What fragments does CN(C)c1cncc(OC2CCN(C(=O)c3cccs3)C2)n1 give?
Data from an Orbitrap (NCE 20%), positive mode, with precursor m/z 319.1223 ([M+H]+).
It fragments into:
110.9897; 80 C5H3OS+
140.0816; 77 C6H10N3O+
162.9735; 4
180.0477; 80 C9H10NOS+
180.9841; 7
189.0658; 3
319.1221; 100 C15H19N4O2S+
